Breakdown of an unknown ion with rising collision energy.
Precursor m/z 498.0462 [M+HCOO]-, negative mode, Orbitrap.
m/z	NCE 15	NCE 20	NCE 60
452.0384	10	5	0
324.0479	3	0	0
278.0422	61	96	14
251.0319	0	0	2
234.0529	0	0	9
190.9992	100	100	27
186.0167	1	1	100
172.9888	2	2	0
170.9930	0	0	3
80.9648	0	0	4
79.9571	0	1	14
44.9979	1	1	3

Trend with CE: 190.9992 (C4H6F3O3S-) dominant early, 186.0167 (C8H3F3NO-) dominant late.
{"fragments": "190.9992 C4H6F3O3S-, 186.0167 C8H3F3NO-, 79.9571 O3S-", "formula": "C18H13F6NO4S", "class": "Benzenoids > Benzene and substituted derivatives > Diphenylethers", "smiles": "N#Cc1c(Oc2cccc(OS(=O)(=O)CCCC(F)(F)F)c2)cccc1C(F)(F)F", "name": "BAY 59-3074"}
